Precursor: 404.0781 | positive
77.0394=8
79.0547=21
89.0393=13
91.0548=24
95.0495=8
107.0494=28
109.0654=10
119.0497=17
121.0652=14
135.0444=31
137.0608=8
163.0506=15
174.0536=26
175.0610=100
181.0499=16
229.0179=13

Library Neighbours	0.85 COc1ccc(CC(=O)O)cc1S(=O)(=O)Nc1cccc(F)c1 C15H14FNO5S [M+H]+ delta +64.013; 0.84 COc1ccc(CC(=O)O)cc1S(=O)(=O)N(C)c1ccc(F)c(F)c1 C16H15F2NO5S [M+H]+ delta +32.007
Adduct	[M+H]+
Formula	C17H16F3NO5S
Fragments	174.0536 C8H7F3N+; 135.0444 C8H7O2+; 107.0494 C7H7O+; 91.0548 C7H7+; 79.0547 C6H7+
Smiles	COc1ccc(CC(=O)O)cc1S(=O)(=O)Nc1ccc(C)c(C(F)(F)F)c1
Instrument	Bruker timsTOF Pro 2
Collision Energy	40 eV
Ccs	188.6
